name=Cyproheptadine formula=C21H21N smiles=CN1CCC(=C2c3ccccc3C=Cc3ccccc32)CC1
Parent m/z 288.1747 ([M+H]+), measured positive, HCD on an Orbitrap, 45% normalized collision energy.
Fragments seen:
44.0493 209 C2H6N+
58.0649 507 C3H8N+
70.0649 485 C4H8N+
82.0648 200 C5H8N+
96.0805 999 C6H10N+
97.0883 249 C6H11N+
191.0857 654 C15H11+
196.1123 150 C14H14N+
